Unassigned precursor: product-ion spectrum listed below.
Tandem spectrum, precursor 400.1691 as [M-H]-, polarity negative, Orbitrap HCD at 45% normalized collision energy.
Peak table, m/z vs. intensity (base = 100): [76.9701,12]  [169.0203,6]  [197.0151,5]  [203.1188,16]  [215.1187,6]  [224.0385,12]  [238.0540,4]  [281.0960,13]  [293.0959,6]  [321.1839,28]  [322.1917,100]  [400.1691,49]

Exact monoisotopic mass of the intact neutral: 401.1773. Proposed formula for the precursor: C21H26N3O3S-. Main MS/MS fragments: 322.1917 C20H24N3O-; 321.1839 C20H23N3O-; 203.1188 C12H15N2O-. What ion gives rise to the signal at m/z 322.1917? C20H24N3O-. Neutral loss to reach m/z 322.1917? CH2O2S. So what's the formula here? C21H27N3O3S. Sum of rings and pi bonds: 10. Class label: Organooxygen compounds / Carbonyl compounds. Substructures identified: ketone, tertiary amine, aniline nitrogen, sulfonamide, benzene ring, pyridine, piperidine. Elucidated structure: Cc1cccc(CCN2CCC(C(=O)c3ccc(NS(C)(=O)=O)cc3)CC2)n1.
